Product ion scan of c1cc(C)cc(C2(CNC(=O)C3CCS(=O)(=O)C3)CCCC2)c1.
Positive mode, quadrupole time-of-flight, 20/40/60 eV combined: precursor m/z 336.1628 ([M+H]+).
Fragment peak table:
77.039 -> I=7 <C6H5+>
79.055 -> I=9 <C6H7+>
81.070 -> I=11 <C6H9+>
103.055 -> I=5 <C8H7+>
105.070 -> I=100 <C8H9+>
129.001 -> I=4 <C5H5O2S+>
131.086 -> I=2 <C10H11+>
147.011 -> I=7 <C5H7O3S+>
164.038 -> I=9 <C5H10NO3S+>
173.133 -> I=13 <C13H17+>
244.101 -> I=2 <C11H18NO3S+>
336.164 -> I=33 <C18H26NO3S+>
CCS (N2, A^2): 180.9
